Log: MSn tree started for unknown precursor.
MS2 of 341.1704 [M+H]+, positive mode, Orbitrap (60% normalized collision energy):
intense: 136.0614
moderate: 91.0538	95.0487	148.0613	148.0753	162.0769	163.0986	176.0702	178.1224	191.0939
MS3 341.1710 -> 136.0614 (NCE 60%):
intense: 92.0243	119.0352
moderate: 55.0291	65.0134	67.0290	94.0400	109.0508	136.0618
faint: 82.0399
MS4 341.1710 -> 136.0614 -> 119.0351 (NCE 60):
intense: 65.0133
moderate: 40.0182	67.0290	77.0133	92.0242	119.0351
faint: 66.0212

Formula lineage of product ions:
C17H21N6O2+ -(C12H15NO2)-> C5H6N5+ -(H3N)-> C5H3N4+
Formula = C17H20N6O2
Smiles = COc1c(C)ccc(NC(=O)C(C)n2cnc3c(N)ncnc32)c1C
